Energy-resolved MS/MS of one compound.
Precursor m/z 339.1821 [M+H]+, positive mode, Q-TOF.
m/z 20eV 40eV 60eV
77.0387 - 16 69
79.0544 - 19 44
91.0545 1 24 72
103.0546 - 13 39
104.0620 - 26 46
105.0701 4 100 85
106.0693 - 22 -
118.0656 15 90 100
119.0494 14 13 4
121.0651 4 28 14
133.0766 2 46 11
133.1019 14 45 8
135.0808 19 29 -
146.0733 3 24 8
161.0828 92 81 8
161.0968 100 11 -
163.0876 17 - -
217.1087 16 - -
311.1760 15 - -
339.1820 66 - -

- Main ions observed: 217.1087 C11H13N4O+; 161.0968 C11H13O+; 161.0828 C8H9N4+; 135.0808 C9H11O+; 133.1019 C10H13+; 121.0651 C8H9O+; 119.0494 C8H7O+; 105.0701 C8H9+
- What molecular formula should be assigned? C19H22N4O2
- Proposed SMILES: Cc1ccc(-c2nnn(CC(O)COc3ccc(C)cc3C)n2)cc1
